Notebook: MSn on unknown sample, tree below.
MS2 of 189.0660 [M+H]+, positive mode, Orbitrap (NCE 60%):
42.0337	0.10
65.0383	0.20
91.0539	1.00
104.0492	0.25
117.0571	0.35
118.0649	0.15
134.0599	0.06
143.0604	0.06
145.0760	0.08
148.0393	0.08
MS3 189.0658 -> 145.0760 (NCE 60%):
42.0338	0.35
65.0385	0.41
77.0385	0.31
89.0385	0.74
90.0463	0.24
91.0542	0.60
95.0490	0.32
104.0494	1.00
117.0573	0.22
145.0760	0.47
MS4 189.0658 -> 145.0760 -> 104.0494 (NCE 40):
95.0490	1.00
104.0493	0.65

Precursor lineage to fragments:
C10H9N2O2+ -(CO2)-> C9H9N2+ -(C2H3N)-> C7H6N+
- What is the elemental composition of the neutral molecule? C10H8N2O2
- Putative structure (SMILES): c1nccn1-c1ccc(C(=O)O)cc1
- Structure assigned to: 4-(1H-Imidazol-1-yl)benzoic acid
